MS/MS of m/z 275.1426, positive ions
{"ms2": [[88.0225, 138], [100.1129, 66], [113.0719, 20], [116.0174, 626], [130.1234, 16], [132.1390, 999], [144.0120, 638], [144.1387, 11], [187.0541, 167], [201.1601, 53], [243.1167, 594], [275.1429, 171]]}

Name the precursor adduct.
[M+H]+
Which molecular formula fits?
C12H22N2O3S
Identify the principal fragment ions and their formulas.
243.1167 C11H19N2O2S+; 187.0541 C7H11N2O2S+; 144.0120 C5H6NO2S+; 132.1390 C7H18NO+; 116.0174 C4H6NOS+
Top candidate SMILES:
C(COC)N(CC(C)C)C(=O)CN1CSCC1=O
Instrument:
Bruker timsTOF Pro 2
CE:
20 eV
Collision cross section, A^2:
161.2
